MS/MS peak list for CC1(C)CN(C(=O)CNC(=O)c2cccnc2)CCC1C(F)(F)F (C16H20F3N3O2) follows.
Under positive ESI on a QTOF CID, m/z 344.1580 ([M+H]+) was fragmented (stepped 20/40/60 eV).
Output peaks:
strong (>30%): 135.0557 [C7H7N2O+] 182.1159 [C8H15F3N+] 344.1591 [C16H21F3N3O2+] 106.0291 [C6H4NO+]
medium (5-30%): 163.0508 [C8H7N2O2+] 78.0340 [C5H4N+] 107.0605 [C6H7N2+] 79.0415 [C5H5N+] 80.0494 [C5H6N+] 108.0447 [C6H6NO+] 117.0450 [C7H5N2+]
weak (<5%): 142.1026 [C8H13FN+] 180.0990 [C8H13F3N+]
CCS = 189.1
